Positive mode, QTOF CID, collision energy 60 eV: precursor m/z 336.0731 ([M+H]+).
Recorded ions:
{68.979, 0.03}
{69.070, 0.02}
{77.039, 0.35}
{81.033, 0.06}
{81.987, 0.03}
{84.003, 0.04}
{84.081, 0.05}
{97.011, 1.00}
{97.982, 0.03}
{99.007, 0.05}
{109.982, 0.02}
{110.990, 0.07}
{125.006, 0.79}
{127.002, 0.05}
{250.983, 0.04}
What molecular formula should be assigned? C16H17NO3S2. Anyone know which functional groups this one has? amide, sulfone, benzene ring, piperidine, thiophene. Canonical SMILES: O=C(c1ccc(S(=O)(=O)c2ccccc2)s1)N1CCCCC1.
